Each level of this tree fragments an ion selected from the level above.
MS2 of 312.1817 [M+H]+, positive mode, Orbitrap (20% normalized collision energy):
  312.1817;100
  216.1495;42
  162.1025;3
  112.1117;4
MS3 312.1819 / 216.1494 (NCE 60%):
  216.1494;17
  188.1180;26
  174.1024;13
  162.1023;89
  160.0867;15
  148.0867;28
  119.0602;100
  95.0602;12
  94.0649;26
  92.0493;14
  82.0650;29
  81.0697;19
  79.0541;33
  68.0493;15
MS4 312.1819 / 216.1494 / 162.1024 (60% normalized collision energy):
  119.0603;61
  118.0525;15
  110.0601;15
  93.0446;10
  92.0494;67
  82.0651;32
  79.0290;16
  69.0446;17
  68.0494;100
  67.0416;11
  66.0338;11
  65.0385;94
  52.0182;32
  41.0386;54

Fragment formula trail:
C17H22N5O+, minus C4H4N2O gives C13H18N3+, minus C4H6 gives C9H12N3+
FORMULA	C17H21N5O
SMILES	c1cnc(OCC2CCCN(c3ccnc(C4CC4)n3)C2)nc1
